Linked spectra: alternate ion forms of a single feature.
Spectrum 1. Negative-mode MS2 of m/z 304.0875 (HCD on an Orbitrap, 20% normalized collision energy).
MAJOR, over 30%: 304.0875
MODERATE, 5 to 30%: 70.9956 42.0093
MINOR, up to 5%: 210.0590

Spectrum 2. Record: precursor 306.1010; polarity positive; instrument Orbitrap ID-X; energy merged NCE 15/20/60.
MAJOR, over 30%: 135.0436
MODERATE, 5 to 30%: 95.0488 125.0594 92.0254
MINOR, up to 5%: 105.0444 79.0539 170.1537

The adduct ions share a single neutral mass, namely 305.0948 from 304.0875 as [M-H]-; 305.0937 from 306.1010 as [M+H]+.
Q: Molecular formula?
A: C13H15N5O2S
Q: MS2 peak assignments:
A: from the [M+H]+ precursor, 135.0436 C8H7O2+, 95.0488 C6H7O+
Q: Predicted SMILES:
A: S1CCN(C(=O)c2ccc(OC)cc2)C(c2nn[nH]n2)C1
